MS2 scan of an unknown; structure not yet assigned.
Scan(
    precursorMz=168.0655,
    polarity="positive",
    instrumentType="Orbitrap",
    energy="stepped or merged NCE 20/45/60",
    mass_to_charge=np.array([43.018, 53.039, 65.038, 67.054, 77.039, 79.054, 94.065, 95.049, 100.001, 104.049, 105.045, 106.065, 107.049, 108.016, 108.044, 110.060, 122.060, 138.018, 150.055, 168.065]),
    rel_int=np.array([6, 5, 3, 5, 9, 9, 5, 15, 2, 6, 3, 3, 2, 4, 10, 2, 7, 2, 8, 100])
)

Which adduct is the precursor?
[M+H]+
Molecular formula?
C8H9NO3
What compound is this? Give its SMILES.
Cc1cc(=O)[nH]c(C)c1C(=O)O
